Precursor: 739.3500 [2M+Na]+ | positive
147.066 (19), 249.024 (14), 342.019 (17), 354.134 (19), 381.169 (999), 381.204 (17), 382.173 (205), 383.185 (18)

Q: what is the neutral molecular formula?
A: C19H23FN4O2
Q: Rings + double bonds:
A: 10
Q: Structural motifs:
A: amide, benzene ring, pyrrolidine, aryl fluoride
Q: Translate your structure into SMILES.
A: CCOc1c(F)cccc1C(=O)N1CCCC1c1ccc(N(C)C)nn1
Q: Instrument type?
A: Bruker timsTOF Pro 2
Q: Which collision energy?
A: 40 eV
Q: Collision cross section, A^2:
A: 253.0
